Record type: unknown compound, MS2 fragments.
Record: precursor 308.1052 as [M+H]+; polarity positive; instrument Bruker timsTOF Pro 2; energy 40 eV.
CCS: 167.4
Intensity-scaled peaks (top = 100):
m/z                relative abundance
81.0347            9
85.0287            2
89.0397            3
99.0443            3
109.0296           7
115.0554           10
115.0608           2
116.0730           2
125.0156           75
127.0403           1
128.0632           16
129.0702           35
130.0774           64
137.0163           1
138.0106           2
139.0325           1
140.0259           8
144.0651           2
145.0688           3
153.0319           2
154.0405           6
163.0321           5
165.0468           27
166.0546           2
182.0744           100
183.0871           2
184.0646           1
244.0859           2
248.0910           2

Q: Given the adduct [M+H]+, what is the neutral mass? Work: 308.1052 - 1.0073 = 307.0979 Da.
Taking C16H18ClNO3 from the 47 candidates at 10 ppm (+1.3 ppm error, RDBE 8).
Given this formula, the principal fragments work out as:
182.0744 C10H13ClN+, loss of C6H6O3
165.0468 C10H10Cl+, loss of C6H9NO3
130.0774 C10H10+, loss of C6H9ClNO3
129.0702 C10H9+, loss of C6H10ClNO3
128.0632 C10H8+, loss of C6H11ClNO3
125.0156 C7H6Cl+, loss of C9H13NO3; chlorobenzyl
115.0554 C9H7+, loss of C7H12ClNO3
109.0296 C6H5O2+, loss of C10H14ClNO
81.0347 C5H5O+, loss of C11H14ClNO2
Thus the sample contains N-{1-[(3-chlorophenyl)methyl]cyclopropyl}-2-(5-oxooxolan-3-yl)acetamide (C16H18ClNO3), drawn as O=C(CC1COC(=O)C1)NC1(Cc2cccc(Cl)c2)CC1.
